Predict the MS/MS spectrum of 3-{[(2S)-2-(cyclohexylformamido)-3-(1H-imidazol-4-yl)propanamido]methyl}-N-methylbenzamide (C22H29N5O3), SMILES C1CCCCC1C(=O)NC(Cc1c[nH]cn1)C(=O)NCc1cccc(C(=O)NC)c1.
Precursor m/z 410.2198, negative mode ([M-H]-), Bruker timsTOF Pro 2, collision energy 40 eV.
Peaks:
93.045 8
121.040 6
161.072 6
163.087 5
166.087 8
189.066 9
220.109 21
273.160 13
283.120 100
300.146 37
330.182 17
410.219 13
Ion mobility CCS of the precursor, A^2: 208.0
